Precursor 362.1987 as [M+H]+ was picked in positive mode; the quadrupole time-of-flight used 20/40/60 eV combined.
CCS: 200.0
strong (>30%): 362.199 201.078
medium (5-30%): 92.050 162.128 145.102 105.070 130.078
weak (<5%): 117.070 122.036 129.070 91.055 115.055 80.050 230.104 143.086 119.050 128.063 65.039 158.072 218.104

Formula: C21H23N5O
Smiles: c1cc(C)cc(C2CCN(C(=O)Nc3ccn(Cc4ccncc4)n3)C2)c1
